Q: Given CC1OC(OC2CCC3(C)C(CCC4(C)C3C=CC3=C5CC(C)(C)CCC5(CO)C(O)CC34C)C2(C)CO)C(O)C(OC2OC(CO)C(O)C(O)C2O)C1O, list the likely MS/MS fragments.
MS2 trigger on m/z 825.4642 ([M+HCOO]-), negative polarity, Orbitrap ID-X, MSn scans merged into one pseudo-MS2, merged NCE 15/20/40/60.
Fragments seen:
# +++ above 30% of base peak
59.0133 [C2H3O2-], 71.0132 [C3H3O2-], 85.0288 [C4H5O2-], 101.0237 [C4H5O3-], 779.4581 [C42H67O13-]
# ++ 5-30%
73.0288 [C3H5O2-], 89.0237 [C3H5O3-], 113.0238 [C5H5O3-]
